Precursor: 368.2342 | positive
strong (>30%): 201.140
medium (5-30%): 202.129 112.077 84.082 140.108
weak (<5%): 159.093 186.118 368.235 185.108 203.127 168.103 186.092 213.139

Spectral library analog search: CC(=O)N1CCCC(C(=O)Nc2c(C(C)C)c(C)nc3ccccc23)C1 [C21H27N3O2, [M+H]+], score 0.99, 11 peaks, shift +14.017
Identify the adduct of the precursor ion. [M+H]+
Chemical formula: C22H29N3O2
Fragment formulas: 201.140 C13H17N2+; 159.093 C10H11N2+; 140.108 C8H14NO+; 112.077 C6H10NO+; 84.082 C5H10N+
Which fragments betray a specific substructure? 84.082 = tetrahydropyridinium (piperidine type)
Deduced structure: CCC(=O)N1CCCC(C(=O)Nc2c(C(C)C)c(C)nc3ccccc23)C1
Give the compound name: N-[2-methyl-3-(propan-2-yl)quinolin-4-yl]-1-propanoylpiperidine-3-carboxamide
Instrument: Bruker timsTOF Pro 2
CE: 40 eV
Collision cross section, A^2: 188.8
